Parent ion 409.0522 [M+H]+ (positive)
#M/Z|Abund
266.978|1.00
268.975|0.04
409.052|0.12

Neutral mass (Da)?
408.0444
Formulas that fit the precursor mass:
C19H15Cl2FN2O3 (+1.3 ppm), C26H10F2OS (+7.1 ppm), C15H16ClF6O2P (-7.7 ppm); 275 CHNOPSFCl formulas within 10 ppm
Assigned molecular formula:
C19H15Cl2FN2O3
Annotated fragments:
266.978 C13H6Cl2FO+
Groups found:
amide, imide, benzene ring, aryl fluoride, aryl chloride
Resolved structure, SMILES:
O=C(NCCN1C(=O)CCC1=O)c1ccc(F)cc1-c1ccc(Cl)c(Cl)c1
Compound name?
3',4'-dichloro-N-[2-(2,5-dioxopyrrolidin-1-yl)ethyl]-5-fluoro-[1,1'-biphenyl]-2-carboxamide
Instrument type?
Bruker timsTOF Pro 2
Collision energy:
20 eV
CCS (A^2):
192.0
